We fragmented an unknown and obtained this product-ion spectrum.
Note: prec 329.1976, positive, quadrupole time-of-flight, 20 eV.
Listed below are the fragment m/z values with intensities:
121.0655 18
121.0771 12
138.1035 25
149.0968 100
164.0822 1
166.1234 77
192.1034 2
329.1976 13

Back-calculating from [M+H]+, 329.1976 - 1.0073 yields a neutral mass of 328.1903 Da.
Accurate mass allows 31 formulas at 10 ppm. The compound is C18H24N4O2 (+1.2 ppm, 9 rings plus double bonds).
Observed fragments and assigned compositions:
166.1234 C10H16NO+, loss of C8H9N3O
149.0968 C10H13O+, loss of C8H12N4O
138.1035 C7H12N3+, loss of C11H13NO2
121.0771 C7H9N2+, loss of C11H16N2O2
121.0655 C8H9O+, loss of C10H16N4O
Everything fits 1-[2-(2-ethoxyphenyl)ethyl]-3-(4,5,6,7-tetrahydro-1H-indazol-6-yl)urea, C18H24N4O2, SMILES CCOc1ccccc1CCNC(=O)NC1CCc2cn[nH]c2C1.
